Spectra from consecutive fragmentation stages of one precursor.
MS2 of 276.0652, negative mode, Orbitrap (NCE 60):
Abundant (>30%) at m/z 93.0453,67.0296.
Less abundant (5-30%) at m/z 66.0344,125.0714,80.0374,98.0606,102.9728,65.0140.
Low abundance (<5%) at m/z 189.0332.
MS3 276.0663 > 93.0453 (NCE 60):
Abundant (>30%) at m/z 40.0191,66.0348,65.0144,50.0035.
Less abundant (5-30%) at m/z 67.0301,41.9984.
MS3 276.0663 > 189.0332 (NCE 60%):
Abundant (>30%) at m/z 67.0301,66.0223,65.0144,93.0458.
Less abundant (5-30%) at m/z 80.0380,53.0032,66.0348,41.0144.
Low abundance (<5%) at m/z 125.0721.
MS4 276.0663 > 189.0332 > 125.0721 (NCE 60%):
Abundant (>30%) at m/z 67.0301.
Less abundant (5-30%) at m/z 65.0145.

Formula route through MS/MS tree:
C9H14N3O5S- -(C4H9NO5S)-> C5H5N2-
C9H14N3O5S- -(C3H5NO2)-> C6H9N2O3S- -(O2S)-> C6H9N2O-
Adduct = [M-H]-
Formula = C9H15N3O5S
Smiles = n1cc(S(=O)(=O)N(C)CC(=O)O)cn1CCOC
